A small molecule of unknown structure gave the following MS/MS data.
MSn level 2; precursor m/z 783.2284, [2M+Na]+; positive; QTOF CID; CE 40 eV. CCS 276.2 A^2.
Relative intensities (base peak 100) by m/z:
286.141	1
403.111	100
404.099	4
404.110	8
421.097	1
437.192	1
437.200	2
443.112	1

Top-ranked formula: C18H21FN2O4S. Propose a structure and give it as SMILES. CC(C)N(C)S(=O)(=O)c1ccc(NC(=O)COc2ccccc2F)cc1. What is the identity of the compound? 2-(2-fluorophenoxy)-N-{4-[methyl(propan-2-yl)sulfamoyl]phenyl}acetamide.
